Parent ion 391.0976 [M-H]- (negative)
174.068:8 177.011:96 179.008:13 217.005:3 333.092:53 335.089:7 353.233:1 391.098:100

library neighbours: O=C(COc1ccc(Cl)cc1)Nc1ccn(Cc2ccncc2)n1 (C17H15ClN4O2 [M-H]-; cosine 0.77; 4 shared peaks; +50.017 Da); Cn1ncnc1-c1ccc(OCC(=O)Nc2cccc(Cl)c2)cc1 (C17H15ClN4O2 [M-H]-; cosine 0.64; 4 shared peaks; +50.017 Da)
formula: C21H17ClN4O2
precursor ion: C21H16ClN4O2-
fragments: 333.092 C19H14ClN4-, 217.005 C12H6ClO2-, 177.011 C10H6ClO-
smiles: Cn1cnnc1-c1cccc(NC(=O)COc2ccc(Cl)c3ccccc23)c1
instrument: Bruker timsTOF Pro 2
collision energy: 20 eV
ccs: 198.6
